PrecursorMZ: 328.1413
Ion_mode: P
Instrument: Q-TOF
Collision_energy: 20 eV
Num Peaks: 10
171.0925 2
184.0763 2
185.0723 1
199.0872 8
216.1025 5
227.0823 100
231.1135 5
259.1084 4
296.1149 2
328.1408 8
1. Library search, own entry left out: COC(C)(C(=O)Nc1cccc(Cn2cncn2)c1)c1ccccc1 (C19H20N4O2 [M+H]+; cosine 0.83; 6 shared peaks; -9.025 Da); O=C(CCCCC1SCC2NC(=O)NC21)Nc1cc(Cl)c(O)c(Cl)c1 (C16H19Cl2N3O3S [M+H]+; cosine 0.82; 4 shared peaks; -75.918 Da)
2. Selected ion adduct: [M+H]+
3. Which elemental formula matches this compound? C16H17N5O3
4. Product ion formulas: 259.1084 C14H15N2O3+, 231.1135 C13H15N2O2+, 227.0823 C13H11N2O2+, 199.0872 C12H11N2O+
5. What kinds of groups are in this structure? ester, amide, methoxy, benzene ring, indole
6. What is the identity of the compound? methyl 1-methyl-3-[2-(1H-1,2,4-triazol-1-yl)propanamido]-1H-indole-2-carboxylate
7. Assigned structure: COC(=O)c1c(NC(=O)C(C)n2cncn2)c2ccccc2n1C
